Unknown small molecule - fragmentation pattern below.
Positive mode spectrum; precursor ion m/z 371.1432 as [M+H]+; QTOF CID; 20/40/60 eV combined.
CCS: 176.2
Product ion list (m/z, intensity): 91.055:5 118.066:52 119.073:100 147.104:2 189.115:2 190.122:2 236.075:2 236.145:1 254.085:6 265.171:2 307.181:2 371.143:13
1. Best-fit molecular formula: C20H22N2O3S
2. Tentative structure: CC(=O)N1CCc2ccc(S(=O)(=O)N3CCc4ccccc43)cc2CC1
